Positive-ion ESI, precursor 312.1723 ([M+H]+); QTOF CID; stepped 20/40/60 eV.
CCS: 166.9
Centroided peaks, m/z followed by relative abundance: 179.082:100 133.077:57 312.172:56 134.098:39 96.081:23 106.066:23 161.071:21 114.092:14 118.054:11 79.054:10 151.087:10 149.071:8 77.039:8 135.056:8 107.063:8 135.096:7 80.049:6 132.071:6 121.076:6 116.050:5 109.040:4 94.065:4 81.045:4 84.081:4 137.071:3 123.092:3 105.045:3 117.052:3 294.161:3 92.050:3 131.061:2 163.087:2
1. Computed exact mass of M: 311.1645
2. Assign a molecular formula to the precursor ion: C15H23FN3O3+
3. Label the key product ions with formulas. 161.071 C9H9N2O+; 134.098 C6H13FNO+; 114.092 C6H12NO+; 106.066 C7H8N+; 96.081 C6H10N+
4. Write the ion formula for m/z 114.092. C6H12NO+
5. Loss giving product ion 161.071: C6H14FNO2
6. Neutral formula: C15H22FN3O3
7. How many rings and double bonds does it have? 6
8. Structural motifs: amide; alcohol; piperidine; pyrazole
9. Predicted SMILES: O=C(c1c[nH]nc1C1CCOCC1)N1CCCC(F)(CO)C1
